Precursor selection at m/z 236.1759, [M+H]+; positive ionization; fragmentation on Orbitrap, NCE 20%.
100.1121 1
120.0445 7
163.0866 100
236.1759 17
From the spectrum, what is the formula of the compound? C13H21N3O
Which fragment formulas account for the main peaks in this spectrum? 163.0866 C9H11N2O+, 120.0445 C7H6NO+
Which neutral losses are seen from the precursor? C4H11N (diethylamine) to 163.0866
Assigned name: Procainamide
Structure, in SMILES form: CCN(CC)CCNC(=O)c1ccc(N)cc1
